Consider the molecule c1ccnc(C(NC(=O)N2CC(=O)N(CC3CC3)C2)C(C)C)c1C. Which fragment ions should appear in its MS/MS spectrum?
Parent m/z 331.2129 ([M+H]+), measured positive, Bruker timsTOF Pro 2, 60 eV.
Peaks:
92.050 12 C6H6N+
106.066 59 C7H8N+
107.073 73 C7H9N+
118.066 70
132.082 34 C9H10N+
133.089 23 C9H11N+
148.113 100 C10H14N+
CCS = 186.2
